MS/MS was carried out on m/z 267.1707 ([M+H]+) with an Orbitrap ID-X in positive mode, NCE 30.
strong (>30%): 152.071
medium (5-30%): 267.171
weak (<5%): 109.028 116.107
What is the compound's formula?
C14H22N2O3
What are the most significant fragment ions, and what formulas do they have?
152.071 C8H10NO2+, 109.028 C6H5O2+
Substructures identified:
amide; tertiary amine; morpholine; furan
Candidate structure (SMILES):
C1N(CCNC(=O)c2ccoc2C)CCOC1(C)C
